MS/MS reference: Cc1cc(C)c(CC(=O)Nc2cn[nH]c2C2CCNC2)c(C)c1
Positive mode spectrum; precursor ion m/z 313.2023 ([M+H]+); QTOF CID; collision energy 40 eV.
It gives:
105.0705:4 "C8H9+"
119.0613:3 "C7H7N2+"
124.0877:18 "C6H10N3+"
133.1017:100 "C10H13+"
136.0874:5 "C7H10N3+"
147.1174:6
153.1144:21 "C7H13N4+"
284.1756:4 "C17H22N3O+"
CCS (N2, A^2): 177.7
